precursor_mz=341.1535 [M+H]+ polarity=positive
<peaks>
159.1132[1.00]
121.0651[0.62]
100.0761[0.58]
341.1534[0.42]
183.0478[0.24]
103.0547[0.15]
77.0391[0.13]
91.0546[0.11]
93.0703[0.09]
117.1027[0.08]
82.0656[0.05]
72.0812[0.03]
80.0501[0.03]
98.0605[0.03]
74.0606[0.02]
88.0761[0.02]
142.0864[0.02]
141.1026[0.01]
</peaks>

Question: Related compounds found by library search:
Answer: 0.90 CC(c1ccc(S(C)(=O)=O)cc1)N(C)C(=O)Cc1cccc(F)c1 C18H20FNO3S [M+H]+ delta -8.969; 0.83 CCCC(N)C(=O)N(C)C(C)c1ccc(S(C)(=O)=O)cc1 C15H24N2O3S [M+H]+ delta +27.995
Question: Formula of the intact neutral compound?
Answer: C16H24N2O4S
Question: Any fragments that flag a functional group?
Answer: 100.0761 = methylene-morpholinium, 91.0546 = benzyl/tropylium, 77.0391 = phenyl
Question: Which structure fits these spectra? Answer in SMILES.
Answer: CC(=O)NCC1CN(C(C)c2ccc(S(C)(=O)=O)cc2)CCO1
Question: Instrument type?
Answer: Bruker timsTOF Pro 2
Question: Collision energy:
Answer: stepped 20/40/60 eV
Question: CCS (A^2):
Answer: 182.5
